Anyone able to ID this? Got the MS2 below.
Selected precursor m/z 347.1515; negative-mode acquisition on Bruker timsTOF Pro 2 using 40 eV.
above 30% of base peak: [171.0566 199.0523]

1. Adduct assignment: [M-H]-
2. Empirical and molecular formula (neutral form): C20H20N4O2
3. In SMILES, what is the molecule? O=C(CCc1nc2ccccc2c(=O)[nH]1)N1CCCC1c1ccncc1
4. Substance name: 2-{3-oxo-3-[2-(pyridin-4-yl)pyrrolidin-1-yl]propyl}-3,4-dihydroquinazolin-4-one
